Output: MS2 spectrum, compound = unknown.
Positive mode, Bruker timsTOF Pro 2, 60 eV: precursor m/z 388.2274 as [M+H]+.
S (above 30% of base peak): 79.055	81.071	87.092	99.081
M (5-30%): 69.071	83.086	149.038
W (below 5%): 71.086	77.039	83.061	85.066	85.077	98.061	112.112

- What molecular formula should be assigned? C18H33N3O4S
- Count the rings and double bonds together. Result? 4
- Notes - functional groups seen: amide, sulfonamide, piperazine
- What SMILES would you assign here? CC1CCOC(C(=O)N2CCN(S(=O)(=O)N(C)C3CCCCC3)CC2)C1
- Which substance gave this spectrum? N-cyclohexyl-N-methyl-4-[(2S,4S)-4-methyloxane-2-carbonyl]piperazine-1-sulfonamide
